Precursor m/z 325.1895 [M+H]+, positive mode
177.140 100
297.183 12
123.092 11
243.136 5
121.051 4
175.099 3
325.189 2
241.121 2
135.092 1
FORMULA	C16H20N8
FRAGMENTS	177.140 C11H17N2+; 123.092 C7H11N2+
RDBE	11
SMILES	CC1(C)CN(c2nccn3nnnc23)C1c1nccn1CC1CC1
INSTRUMENT	Bruker timsTOF Pro 2
COLLISION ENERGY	20 eV
